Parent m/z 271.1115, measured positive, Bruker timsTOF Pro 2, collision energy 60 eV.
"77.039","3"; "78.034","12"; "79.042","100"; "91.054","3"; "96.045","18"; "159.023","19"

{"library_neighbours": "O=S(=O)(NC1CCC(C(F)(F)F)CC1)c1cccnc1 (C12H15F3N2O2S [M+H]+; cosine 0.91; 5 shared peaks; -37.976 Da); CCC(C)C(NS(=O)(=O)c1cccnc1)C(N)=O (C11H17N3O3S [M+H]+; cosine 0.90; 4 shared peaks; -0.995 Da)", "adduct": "[M+H]+", "formula": "C12H18N2O3S", "fragments": "159.023 C5H7N2O2S+; 91.054 C7H7+; 79.042 C5H5N+; 78.034 C5H4N+; 77.039 C6H5+", "smiles": "O=S(=O)(NC1CCC(CO)CC1)c1cccnc1", "name": "N-[(1r,4r)-4-(hydroxymethyl)cyclohexyl]pyridine-3-sulfonamide"}
